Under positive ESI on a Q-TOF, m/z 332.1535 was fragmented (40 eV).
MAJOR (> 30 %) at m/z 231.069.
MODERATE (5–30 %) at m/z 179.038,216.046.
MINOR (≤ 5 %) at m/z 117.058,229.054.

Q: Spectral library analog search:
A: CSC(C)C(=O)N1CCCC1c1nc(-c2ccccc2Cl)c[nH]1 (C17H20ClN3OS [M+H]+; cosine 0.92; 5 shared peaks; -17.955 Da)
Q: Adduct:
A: [M+H]+
Q: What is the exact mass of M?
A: 331.1451
Q: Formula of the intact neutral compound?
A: C18H22ClN3O
Q: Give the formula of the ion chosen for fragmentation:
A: C18H23ClN3O+
Q: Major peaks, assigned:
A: 231.069 C13H12ClN2+, 179.038 C9H8ClN2+
Q: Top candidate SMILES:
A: n1c(-c2ccccc2Cl)c[nH]c1C1CCCN1C(=O)C(C)CC
Q: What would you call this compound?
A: 1-{2-[4-(2-chlorophenyl)-1H-imidazol-2-yl]pyrrolidin-1-yl}-2-methylbutan-1-one
